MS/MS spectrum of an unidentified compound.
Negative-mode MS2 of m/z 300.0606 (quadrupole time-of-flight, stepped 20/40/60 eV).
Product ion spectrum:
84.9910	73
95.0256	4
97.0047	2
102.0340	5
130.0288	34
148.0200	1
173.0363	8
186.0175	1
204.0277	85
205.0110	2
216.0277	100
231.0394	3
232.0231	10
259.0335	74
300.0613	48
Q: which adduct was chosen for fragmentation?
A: [M-H]-
Q: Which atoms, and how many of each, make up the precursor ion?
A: C12H9F3N3O3-
Q: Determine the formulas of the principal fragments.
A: 216.0277 C9H5F3NO2-, 204.0277 C8H5F3NO2-, 130.0288 C8H4NO-, 102.0340 C7H4N-, 84.9910 CF3O-
Q: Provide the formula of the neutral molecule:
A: C12H10F3N3O3
Q: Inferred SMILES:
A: Cc1noc(CNC(=O)c2cccc(OC(F)(F)F)c2)n1
